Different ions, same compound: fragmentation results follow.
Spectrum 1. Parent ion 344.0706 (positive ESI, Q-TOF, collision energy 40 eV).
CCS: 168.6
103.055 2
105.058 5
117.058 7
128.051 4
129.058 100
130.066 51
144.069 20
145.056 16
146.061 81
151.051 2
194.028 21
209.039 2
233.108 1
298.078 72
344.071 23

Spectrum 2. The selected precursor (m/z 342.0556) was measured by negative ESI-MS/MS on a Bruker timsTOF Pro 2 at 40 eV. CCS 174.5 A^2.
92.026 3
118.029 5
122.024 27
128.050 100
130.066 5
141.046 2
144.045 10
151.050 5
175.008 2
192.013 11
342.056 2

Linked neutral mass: 343.0633 from 344.0706 as [M+H]+, 343.0629 from 342.0556 as [M-H]-
FORMULA: C16H13N3O4S
FRAGMENTS: from the [M-H]- precursor, 192.013 C9H6NO2S-; 151.050 C7H7N2O2-; 128.050 C9H6N-; 122.024 C6H4NO2-; 118.029 C7H4NO-
SMILES: O=[N+]([O-])c1ccc(CNS(=O)(=O)c2cccc3cnccc23)cc1
